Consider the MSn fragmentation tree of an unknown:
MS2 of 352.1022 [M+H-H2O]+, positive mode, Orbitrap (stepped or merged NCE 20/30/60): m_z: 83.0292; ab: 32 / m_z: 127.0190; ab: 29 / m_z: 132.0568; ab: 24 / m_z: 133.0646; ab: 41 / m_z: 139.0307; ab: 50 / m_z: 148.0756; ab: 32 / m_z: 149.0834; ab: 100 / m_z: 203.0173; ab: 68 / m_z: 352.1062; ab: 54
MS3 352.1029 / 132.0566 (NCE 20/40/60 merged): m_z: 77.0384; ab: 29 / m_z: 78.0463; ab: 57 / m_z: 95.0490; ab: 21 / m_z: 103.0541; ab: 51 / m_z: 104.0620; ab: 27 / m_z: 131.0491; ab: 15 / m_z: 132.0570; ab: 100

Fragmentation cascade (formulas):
C17H19FNO4S+, minus C8H11FNO3S gives C9H8O+
1. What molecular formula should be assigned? C17H20FNO5S
2. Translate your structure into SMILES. CCOc1ccc(S(=O)(=O)NCC(O)(c2ccco2)C2CC2)cc1F
